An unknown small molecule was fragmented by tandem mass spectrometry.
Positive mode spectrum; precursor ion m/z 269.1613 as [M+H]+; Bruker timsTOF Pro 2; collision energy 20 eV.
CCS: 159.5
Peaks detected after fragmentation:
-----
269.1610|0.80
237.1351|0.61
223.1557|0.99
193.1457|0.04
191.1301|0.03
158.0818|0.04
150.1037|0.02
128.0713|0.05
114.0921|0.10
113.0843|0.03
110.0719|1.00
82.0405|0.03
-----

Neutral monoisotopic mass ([M+H]+): 269.1613 - 1.0073 = 268.1540 Da
My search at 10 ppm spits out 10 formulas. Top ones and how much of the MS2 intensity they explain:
C12H20N4O3 +1.8 ppm, 100%
C10H25N2O4P -4.4 ppm, 97%
C10H17FN8 -7.4 ppm, 76%
The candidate C12H20N4O3 wins on explained fragment intensity; error +1.8 ppm, RDBE 5.
Product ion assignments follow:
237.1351 C11H17N4O2+, loss of methanol (CH4O)
223.1557 C11H19N4O+, loss of formic acid (or H2O + CO) (CH2O2)
193.1457 C10H17N4+, loss of C2H4O3
158.0818 C7H12NO3+, loss of C5H9N3
128.0713 C6H10NO2+, loss of C6H11N3O
114.0921 C6H12NO+, loss of C6H9N3O2
110.0719 C5H8N3+, loss of C7H13NO3
Substructures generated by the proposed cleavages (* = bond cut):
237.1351 *CC1(C(=O)O)CCCN1Cc1cnn(CC)n1
223.1557 *C1(COC)CCCN1Cc1cnn(CC)n1
193.1457 *CC1(*)CCCN1Cc1cnn(CC)n1
158.0818 *N1CCCC1(COC)C(=O)O
This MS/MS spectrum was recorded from CCn1ncc(CN2CCCC2(COC)C(=O)O)n1, which has the formula C12H20N4O3.
